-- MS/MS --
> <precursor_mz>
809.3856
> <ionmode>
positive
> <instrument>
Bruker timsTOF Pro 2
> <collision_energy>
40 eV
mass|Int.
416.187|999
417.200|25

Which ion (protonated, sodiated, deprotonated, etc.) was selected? [2M+Na]+. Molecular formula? C19H25F2N5O2. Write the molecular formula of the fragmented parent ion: C38H50F4N10NaO4+.
